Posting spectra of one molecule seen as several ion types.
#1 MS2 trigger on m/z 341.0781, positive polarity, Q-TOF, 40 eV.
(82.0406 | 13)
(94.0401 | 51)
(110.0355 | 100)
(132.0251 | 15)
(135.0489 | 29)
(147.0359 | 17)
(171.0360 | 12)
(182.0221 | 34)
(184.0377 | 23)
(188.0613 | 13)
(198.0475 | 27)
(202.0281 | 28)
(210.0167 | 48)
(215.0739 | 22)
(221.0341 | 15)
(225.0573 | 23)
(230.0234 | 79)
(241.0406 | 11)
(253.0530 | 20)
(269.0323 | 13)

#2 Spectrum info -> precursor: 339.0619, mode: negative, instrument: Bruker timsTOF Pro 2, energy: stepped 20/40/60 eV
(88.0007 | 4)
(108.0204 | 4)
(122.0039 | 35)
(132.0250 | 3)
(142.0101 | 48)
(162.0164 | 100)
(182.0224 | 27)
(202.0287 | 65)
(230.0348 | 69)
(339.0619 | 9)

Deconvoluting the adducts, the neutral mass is 340.0708 from 341.0781 as [M+H]+; 340.0692 from 339.0619 as [M-H]-.
{"formula": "C13H8F4N6O", "fragments": "from the [M+H]+ precursor, 110.0355 C4H4N3O+, 94.0401 C4H4N3+", "smiles": "n1nc(C(=O)Nc2cn[nH]c2)c(C(F)(F)F)n1-c1cccc(F)c1", "name": "1-(3-fluorophenyl)-N-(1H-pyrazol-4-yl)-5-(trifluoromethyl)-1H-1,2,3-triazole-4-carboxamide"}
